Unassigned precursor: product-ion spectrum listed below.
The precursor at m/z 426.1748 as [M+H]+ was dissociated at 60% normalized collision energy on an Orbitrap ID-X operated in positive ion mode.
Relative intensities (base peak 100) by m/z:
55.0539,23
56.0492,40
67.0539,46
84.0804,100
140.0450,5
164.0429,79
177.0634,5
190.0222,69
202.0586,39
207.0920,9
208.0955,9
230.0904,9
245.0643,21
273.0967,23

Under [M+H]+, neutral M equals 426.1748 - 1.0073 = 425.1675 Da.
Formula: C19H22F3N5O3, +0.1 ppm, RDBE 10 (one of 74 candidates at 5 ppm).
Fragment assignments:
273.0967 C11H12F3N4O+, loss of C8H11NO2
245.0643 C9H8F3N4O+, loss of C10H15NO2
230.0904 C10H11F3N3+, loss of C9H12N2O3
202.0586 C8H7F3N3+, loss of C11H16N2O3
164.0429 C5H5F3N3+, loss of C14H18N2O3
84.0804 C5H10N+, loss of C14H13F3N4O3; tetrahydropyridinium (piperidine type)
67.0539 C5H7+, loss of C14H16F3N5O3
56.0492 C3H6N+, loss of C16H17F3N4O3
55.0539 C4H7+, loss of C15H16F3N5O3
Substructure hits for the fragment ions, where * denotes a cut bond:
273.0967 *C(=O)N1CCC(Nc2cc(C(F)(F)F)ncn2)CC1
230.0904 *CCC(CC*)Nc1cc(C(F)(F)F)ncn1
164.0429 *Nc1cc(C(F)(F)F)ncn1
84.0804 *C1CCN(*)CC1
It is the C19H22F3N5O3 compound drawn as COc1ccc(NC(=O)N2CCC(Nc3cc(C(F)(F)F)ncn3)CC2)cc1OC.
